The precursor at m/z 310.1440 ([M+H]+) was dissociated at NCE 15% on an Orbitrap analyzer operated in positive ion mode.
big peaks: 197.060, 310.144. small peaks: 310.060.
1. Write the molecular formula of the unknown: C19H19NO3
2. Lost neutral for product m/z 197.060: C6H11NO
3. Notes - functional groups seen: amide, benzene ring, morpholine, pyrrolidine
4. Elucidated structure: O=C(c1ccc(Oc2ccccc2)cc1)N1C2CCC1COC2
